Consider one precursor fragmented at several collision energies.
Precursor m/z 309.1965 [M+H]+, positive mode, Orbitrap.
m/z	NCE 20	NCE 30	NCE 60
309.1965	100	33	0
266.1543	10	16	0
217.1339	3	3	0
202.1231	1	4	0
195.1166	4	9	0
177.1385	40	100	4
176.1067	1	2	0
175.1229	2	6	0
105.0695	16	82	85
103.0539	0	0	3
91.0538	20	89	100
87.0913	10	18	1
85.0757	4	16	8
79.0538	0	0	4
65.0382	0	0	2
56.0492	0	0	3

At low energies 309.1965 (C20H25N2O+) dominates the spectrum; 91.0538 (C7H7+) does so at high energies.
- What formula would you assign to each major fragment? 266.1543 C18H20NO+; 177.1385 C11H17N2+; 105.0695 C8H9+; 91.0538 C7H7+; 87.0913 C4H11N2+; 85.0757 C4H9N2+
- Chemical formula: C20H24N2O
- Proposed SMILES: CC(C(=O)N1CCN(Cc2ccccc2)CC1)c1ccccc1
